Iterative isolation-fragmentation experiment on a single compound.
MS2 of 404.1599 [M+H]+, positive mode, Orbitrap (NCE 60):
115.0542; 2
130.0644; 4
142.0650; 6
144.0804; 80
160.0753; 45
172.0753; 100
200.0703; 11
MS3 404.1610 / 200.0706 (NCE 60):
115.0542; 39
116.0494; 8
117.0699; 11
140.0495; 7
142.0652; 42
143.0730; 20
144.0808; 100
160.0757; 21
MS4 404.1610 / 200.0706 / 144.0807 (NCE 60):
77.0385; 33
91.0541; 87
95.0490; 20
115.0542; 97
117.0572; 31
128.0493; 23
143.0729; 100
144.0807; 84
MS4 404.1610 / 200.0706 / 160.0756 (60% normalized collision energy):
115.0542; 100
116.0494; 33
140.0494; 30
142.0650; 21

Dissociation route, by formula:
C23H22N3O4+, minus C11H12N2O2 gives C12H10NO2+, minus C2O2 gives C10H10N+
C23H22N3O4+, minus C11H12N2O2 gives C12H10NO2+, minus C2O gives C10H10NO+
Formula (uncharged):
C23H21N3O4
Putative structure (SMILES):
Cc1cc(=O)n(CC(=O)NC(Cc2c[nH]c3ccccc23)C(=O)O)c2ccccc12
